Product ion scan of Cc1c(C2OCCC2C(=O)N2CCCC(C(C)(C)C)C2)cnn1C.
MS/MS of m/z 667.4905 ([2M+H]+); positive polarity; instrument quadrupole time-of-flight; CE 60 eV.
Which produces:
334.2502	100
168.1381	38
126.0918	5
170.1446	3
140.1452	3
